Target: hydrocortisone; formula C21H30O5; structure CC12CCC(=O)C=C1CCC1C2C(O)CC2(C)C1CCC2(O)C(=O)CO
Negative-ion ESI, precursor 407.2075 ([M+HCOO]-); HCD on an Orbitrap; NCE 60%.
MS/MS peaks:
```
44.9977 92
97.0653 4 C6H9O-
107.0498 6 C7H7O-
123.0447 3 C7H7O2-
123.0810 8 C8H11O-
125.0602 60 C7H9O2-
135.0811 5 C9H11O-
137.0600 3 C8H9O2-
161.0605 3 C10H9O2-
161.0972 2 C11H13O-
174.0679 2 C11H10O2-
189.0913 20 C12H13O2-
279.1385 3 C19H19O2-
282.1251 100 C18H18O3-
282.1617 2 C19H22O2-
297.1486 52 C19H21O3-
313.1805 4 C20H25O3-
```
